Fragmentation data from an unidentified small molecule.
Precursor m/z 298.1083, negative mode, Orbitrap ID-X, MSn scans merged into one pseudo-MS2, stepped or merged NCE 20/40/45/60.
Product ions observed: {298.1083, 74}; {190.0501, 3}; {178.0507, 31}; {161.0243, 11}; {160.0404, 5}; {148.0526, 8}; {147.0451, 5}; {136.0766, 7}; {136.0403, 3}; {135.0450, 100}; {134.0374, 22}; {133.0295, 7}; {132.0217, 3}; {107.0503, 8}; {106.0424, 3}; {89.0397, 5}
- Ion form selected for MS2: [M-H]-
- Based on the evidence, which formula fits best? C17H17NO4
- What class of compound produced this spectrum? Phenylpropanoids and polyketides / Cinnamic acids and derivatives
- Molecular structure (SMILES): O=C(C=Cc1ccc(O)c(O)c1)NCCc1ccc(O)cc1
- Record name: n-trans-caffeoyltyramine
- Source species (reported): Lycium chinense, Limoniastrum guyonianum, Ceratostigma willmottianum, among others
